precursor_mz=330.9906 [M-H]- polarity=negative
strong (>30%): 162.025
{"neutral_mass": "331.9983", "formula": "C15H13BrN2S", "rdbe": "10", "smiles": "c1c(C)ccc2nc(SCc3ccc(Br)cc3)[nH]c12", "name": "2-[(4-bromobenzyl)sulfanyl]-5-methyl-1H-benzimidazole", "instrument": "Orbitrap ID-X", "collision_energy": "45% (normalized)"}
